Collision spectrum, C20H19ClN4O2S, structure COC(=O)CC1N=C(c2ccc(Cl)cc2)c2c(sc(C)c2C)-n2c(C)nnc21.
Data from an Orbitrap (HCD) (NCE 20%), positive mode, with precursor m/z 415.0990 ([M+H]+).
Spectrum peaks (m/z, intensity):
119.085; 1.00 / 135.080; 0.08 / 246.069; 0.02 "C12H12N3OS+" / 341.062; 0.04 "C17H14ClN4S+" / 342.070; 0.12 / 355.078; 0.04 "C18H16ClN4S+" / 383.073; 0.32 "C19H16ClN4OS+" / 415.099; 0.69 "C20H20ClN4O2S+"
